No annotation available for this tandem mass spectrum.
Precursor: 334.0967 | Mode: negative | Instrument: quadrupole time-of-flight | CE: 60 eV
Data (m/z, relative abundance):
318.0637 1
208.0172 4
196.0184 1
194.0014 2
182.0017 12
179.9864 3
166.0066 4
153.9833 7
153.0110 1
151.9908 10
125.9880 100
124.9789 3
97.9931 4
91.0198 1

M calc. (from [M-H]-): 334.0967 + 1.0073 = 335.1040 Da
Of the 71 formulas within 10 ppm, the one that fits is C16H18ClN3O3 (+0.9 ppm, RDBE 9).
Major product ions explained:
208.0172 C10H7ClNO2-, loss of C6H10N2O
182.0017 C8H5ClNO2-, loss of C8H12N2O
166.0066 C8H5ClNO-, loss of C8H12N2O2
151.9908 C7H3ClNO-, loss of C9H14N2O2
97.9931 C5H3Cl-, loss of C11H14N3O3
Our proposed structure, n1cc(C2(C)CN(C(=O)c3ccc(O)c(Cl)c3)CCO2)cn1C, matches the formula C16H18ClN3O3.
